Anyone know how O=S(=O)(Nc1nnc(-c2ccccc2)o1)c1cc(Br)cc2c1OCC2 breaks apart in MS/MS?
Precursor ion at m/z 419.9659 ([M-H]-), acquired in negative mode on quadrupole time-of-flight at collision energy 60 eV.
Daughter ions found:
strong (>30%): 78.919 [Br-] 300.930
medium (5-30%): 196.960 [C8H6BrO-] 103.969
weak (<5%): 195.953 301.928
Ion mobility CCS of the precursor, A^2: 186.2
